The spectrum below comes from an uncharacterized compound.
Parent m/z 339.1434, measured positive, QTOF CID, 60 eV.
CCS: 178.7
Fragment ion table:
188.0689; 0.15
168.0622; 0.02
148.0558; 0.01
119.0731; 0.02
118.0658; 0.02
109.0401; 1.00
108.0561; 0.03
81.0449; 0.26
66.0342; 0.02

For [M+H]+ the neutral molecule weighs 339.1434 - 1.0073 = 338.1361.
Accurate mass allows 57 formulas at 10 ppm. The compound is C16H17F3N4O (+2.0 ppm, 9 rings plus double bonds).
Interpretation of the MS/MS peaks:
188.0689 C9H9F3N+, loss of C7H9N3O
109.0401 C5H5N2O+, loss of C11H13F3N2
81.0449 C4H5N2+, loss of C12H13F3N2O
These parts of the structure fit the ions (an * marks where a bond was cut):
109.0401 *C(=O)c1cnc(C)[nH]1
81.0449 *c1cnc(C)[nH]1
The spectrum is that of 1-(2-methyl-1H-imidazole-4-carbonyl)-4-[3-(trifluoromethyl)phenyl]piperazine, C16H17F3N4O, SMILES c1c(N2CCN(C(=O)c3cnc(C)[nH]3)CC2)cccc1C(F)(F)F.
